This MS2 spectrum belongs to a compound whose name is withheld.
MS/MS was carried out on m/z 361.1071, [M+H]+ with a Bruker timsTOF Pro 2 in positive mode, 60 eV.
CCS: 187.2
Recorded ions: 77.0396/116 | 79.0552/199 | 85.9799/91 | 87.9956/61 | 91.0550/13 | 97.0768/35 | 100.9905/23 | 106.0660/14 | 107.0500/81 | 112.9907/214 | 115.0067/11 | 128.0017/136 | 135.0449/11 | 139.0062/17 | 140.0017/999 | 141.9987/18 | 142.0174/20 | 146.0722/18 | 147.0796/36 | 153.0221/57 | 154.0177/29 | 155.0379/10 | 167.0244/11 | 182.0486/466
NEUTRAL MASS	360.0989
PRECURSOR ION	C17H18ClN4O3+
FRAGMENTS	182.0486 C8H9ClN3+, 153.0221 C7H6ClN2+, 140.0017 C5H3ClN3+, 128.0017 C4H3ClN3+, 112.9907 C4H2ClN2+, 107.0500 C7H7O+, 79.0552 C6H7+, 77.0396 C6H5+
DIAGNOSTIC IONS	77.0396 = phenyl
FORMULA	C17H17ClN4O3
RDBE	11
GROUPS	carboxylic acid; amide; benzene ring; pyrrolidine; pyrimidine; aryl chloride
SMILES	O=C(NC(C(=O)O)c1ccccc1)c1nc(N2CCCC2)ncc1Cl
